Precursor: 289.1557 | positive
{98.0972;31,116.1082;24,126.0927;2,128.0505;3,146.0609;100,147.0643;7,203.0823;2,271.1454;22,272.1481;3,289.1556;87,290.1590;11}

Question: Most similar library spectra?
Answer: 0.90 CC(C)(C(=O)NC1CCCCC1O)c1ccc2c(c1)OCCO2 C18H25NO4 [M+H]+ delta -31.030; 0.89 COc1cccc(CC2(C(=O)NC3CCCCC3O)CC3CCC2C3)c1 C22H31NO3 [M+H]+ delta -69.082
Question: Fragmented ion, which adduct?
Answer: [M+H]+
Question: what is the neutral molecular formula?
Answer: C16H20N2O3
Question: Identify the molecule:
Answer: 4-(4-hydroxy-3-methylpiperidine-1-carbonyl)-1,2,3,4-tetrahydroquinolin-2-one
Question: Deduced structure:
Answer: CC1CN(C(=O)C2CC(=O)Nc3ccccc32)CCC1O
Question: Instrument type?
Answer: Bruker timsTOF Pro 2
Question: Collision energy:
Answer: 20 eV
Question: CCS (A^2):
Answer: 166.1
